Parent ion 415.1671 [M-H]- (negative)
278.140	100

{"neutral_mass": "416.1748", "formula": "C22H25FN2O5", "fragments": "278.140 C15H20NO4-", "smiles": "C(=O)(Nc1ccc(F)cc1)OC1CCCC(NC(=O)c2ccc(OC)cc2OC)C1", "instrument": "Orbitrap ID-X", "collision_energy": "15% (normalized)"}
